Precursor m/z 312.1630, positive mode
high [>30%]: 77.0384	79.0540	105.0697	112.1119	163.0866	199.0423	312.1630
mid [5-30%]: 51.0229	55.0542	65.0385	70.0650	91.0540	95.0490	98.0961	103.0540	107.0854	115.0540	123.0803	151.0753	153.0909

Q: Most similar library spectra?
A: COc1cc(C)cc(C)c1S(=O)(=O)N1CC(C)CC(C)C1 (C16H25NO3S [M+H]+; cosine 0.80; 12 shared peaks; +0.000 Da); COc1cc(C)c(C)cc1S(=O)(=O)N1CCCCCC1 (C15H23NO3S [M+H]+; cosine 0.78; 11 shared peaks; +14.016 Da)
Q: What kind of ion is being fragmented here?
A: [M+H]+
Q: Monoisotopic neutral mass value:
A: 311.1555
Q: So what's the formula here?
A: C16H25NO3S
Q: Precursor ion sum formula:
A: C16H26NO3S+
Q: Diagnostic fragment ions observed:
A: 77.0384 = phenyl
Q: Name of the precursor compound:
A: 1-[(4-methoxy-3,5-dimethylphenyl)sulfonyl]-3,5-dimethylpiperidine
Q: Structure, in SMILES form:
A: COc1c(C)cc(S(=O)(=O)N2CC(C)CC(C)C2)cc1C
Q: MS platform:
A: Orbitrap ID-X, MSn scans merged into one pseudo-MS2
Q: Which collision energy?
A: NCE 20/30/40/60 merged
